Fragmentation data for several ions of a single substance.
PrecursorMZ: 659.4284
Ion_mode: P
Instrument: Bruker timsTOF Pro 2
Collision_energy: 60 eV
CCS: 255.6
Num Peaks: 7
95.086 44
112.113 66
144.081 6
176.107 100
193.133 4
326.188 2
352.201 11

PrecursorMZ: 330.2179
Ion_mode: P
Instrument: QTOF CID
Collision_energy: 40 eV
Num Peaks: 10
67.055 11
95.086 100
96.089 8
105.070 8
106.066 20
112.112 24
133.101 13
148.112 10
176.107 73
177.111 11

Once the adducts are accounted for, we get 329.2106 from 659.4284 as [2M+H]+, 329.2106 from 330.2179 as [M+H]+.
{"formula": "C19H27N3O2", "fragments": "from the [M+H]+ precursor, 176.107 C11H14NO+; 112.112 C7H14N+; 106.066 C7H8N+; 95.086 C7H11+; 67.055 C5H7+", "name": "N-{3-[({[(cyclohex-3-en-1-yl)methyl]carbamoyl}amino)methyl]phenyl}-2-methylpropanamide", "smiles": "CC(C)C(=O)Nc1cccc(CNC(=O)NCC2CC=CCC2)c1"}
